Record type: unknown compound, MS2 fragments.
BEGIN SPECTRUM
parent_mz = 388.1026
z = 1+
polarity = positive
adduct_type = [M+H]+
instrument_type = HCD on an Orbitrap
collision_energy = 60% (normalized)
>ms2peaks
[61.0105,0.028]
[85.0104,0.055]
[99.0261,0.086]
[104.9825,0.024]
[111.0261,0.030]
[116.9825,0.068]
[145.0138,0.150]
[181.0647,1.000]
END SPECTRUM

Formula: C20H21NO3S2
Smiles: O1c2ccccc2C(C(=O)NCC2(O)CSCCSC2)c2ccccc21
